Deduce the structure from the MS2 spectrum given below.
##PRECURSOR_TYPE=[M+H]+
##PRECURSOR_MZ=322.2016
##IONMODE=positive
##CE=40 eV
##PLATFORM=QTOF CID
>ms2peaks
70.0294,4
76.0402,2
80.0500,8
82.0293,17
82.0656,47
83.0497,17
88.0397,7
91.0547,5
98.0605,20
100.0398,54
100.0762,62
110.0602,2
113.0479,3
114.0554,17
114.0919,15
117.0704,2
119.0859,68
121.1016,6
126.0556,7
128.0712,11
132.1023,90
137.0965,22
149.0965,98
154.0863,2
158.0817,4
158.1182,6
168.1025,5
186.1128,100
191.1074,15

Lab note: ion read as [M+H]+, so M = 322.2016 - 1.0073 = 321.1943 Da.
For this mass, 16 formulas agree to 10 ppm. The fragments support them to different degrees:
C18H27NO4 +1.0 ppm, 100%
C12H28N5O3P +4.2 ppm, 73%
C11H24FN7O3 +5.8 ppm, 75%
C14H23N7O2 +9.3 ppm, 85%
Assigned: C18H27NO4; ppm error +1.0; rings + double bonds 6.
The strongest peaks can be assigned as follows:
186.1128 C9H16NO3+, loss of C9H12O
149.0965 C10H13O+, loss of C8H15NO3
137.0965 C9H13O+, loss of C9H15NO3
132.1023 C6H14NO2+, loss of C12H14O2
119.0859 C9H11+, loss of C9H17NO4
100.0762 C5H10NO+, loss of C13H18O3
100.0398 C4H6NO2+, loss of C14H22O2
98.0605 C5H8NO+, loss of C13H20O3
82.0656 C5H8N+, loss of C13H20O4
Candidate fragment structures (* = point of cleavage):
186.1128 *CCC(=O)N1CC(OC)CC1CO
149.0965 *COc1cc(C)cc(C)c1C
137.0965 *Oc1cc(C)cc(C)c1C
132.1023 *N1CC(OC)CC1CO
This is 1-[(2S,4R)-2-(hydroxymethyl)-4-methoxypyrrolidin-1-yl]-3-(2,3,5-trimethylphenoxy)propan-1-one (C18H27NO4): COC1CC(CO)N(C(=O)CCOc2cc(C)cc(C)c2C)C1
